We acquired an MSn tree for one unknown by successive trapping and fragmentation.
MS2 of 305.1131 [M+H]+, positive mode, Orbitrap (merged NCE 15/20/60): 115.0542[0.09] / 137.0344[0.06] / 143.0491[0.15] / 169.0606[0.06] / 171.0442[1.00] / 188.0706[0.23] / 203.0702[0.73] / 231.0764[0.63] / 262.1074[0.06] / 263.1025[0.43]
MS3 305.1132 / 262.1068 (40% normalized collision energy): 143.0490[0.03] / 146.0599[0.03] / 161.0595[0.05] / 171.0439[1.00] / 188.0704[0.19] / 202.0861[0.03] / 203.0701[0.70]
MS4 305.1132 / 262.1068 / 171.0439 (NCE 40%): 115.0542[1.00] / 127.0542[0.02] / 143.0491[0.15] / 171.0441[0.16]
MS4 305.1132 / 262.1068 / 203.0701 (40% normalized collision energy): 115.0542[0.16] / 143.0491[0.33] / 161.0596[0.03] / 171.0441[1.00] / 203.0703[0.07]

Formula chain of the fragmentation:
C15H17N2O5+, minus CHNO gives C14H16NO4+, minus C3H9NO2 gives C11H7O2+
C15H17N2O5+, minus CHNO gives C14H16NO4+, minus C2H5NO gives C12H11O3+
{"formula": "C15H16N2O5", "smiles": "COC(=O)C1C2c3ccccc3OC1(C)NC(=O)N2C(C)=O", "name": "(Chimeric precursor selection)"}
